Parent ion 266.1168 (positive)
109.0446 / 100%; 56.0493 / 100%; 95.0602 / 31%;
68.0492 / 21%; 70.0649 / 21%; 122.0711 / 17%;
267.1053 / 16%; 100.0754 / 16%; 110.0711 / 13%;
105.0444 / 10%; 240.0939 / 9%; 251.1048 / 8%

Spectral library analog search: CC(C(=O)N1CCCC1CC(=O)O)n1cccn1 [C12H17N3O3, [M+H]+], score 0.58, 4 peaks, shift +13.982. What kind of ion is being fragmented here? [M]+. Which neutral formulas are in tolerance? C7H16ClFN8 (+1.1 ppm), C12H15FN4O2 (-2.1 ppm), C15H14N4O (+2.2 ppm), C7H15F5N4O (+2.8 ppm), C11H19FO6 (+2.9 ppm); 10 CHNOPSFCl formulas within 5 ppm. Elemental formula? C15H14N4O. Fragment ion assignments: 110.0711 C5H8N3+; 105.0444 C6H5N2+; 95.0602 C5H7N2+. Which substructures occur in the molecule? urea, benzene ring, pyridine, indole. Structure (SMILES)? Cn1ccc2cc(NC(=O)Nc3cccnc3)ccc21. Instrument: Orbitrap ID-X. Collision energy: 60% (normalized).
